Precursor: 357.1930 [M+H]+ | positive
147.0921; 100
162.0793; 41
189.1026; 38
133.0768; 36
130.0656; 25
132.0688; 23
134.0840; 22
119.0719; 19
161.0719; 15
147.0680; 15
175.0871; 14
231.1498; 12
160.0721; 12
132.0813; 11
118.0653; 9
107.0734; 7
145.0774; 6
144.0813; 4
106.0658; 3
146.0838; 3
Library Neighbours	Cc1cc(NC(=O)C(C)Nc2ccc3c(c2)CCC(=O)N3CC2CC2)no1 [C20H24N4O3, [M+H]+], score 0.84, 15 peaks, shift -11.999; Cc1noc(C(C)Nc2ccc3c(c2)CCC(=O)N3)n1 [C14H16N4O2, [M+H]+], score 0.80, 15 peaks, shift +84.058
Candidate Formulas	C14H27F3N4OS (-0.1 ppm), C19H24N4O3 (+2.5 ppm), C14H25ClN8O (+4.9 ppm), C14H24F4N4O2 (+6.1 ppm); 48 CHNOPSFCl formulas within 10 ppm
Formula	C19H24N4O3
Precursor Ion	C19H25N4O3+
Smiles	CCCN1C(=O)CCc2cc(NC(C)C(=O)Nc3cc(C)on3)ccc21
Instrument	Bruker timsTOF Pro 2
Collision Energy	60 eV
Ccs	194.6
